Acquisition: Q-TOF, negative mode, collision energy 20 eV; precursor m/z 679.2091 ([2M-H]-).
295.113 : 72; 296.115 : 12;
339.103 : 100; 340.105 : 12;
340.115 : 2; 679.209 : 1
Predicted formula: C15H20N2O5S. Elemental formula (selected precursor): C30H39N4O10S2-.
